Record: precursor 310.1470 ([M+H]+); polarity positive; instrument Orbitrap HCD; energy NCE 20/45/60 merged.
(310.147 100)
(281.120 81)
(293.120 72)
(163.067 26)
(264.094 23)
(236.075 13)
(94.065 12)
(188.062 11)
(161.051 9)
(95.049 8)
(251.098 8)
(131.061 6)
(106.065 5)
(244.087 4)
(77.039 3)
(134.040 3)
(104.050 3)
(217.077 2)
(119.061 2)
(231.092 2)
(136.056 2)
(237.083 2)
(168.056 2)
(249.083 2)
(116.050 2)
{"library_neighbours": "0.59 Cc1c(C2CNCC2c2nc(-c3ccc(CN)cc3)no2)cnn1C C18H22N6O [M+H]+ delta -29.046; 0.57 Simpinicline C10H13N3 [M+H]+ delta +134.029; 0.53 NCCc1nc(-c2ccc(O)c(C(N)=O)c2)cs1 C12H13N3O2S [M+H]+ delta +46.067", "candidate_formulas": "C6H19ClF3N9 (-2.2 ppm), C17H16FN5 (+2.4 ppm), C9H17F6N5 (+2.9 ppm); 14 CHNOPSFCl formulas within 5 ppm", "formula": "C17H16FN5", "fragments": "293.120 C17H14FN4+; 281.120 C16H14FN4+; 264.094 C16H11FN3+; 244.087 C16H10N3+; 188.062 C10H7FN3+; 106.065 C7H8N+; 94.065 C6H8N+; 77.039 C6H5+", "diagnostic_ions": "77.039 = phenyl", "class": "Benzenoids > Benzene and substituted derivatives > Phenylmethylamines", "smiles": "c1(Nc2nc(Nc3ccc(CN)cc3)ncc2F)ccccc1"}
